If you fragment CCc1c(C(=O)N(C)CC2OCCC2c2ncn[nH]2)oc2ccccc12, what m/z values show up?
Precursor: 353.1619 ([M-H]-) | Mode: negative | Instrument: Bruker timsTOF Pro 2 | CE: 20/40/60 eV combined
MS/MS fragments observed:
mass = np.array([107.050,117.072,120.057,122.073,145.066,150.067,181.109,202.088,353.162])
intensity = np.array([2,17,24,3,56,3,3,12,100])
CCS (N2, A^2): 185.8
